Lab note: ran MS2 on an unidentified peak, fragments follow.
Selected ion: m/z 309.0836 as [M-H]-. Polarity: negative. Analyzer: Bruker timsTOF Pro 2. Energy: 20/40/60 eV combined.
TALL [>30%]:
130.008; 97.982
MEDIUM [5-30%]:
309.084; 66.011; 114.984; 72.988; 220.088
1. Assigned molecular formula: C13H15FN4O2S
2. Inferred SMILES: COc1nnc(NC(=O)NC(C)(C)c2cccc(F)c2)s1
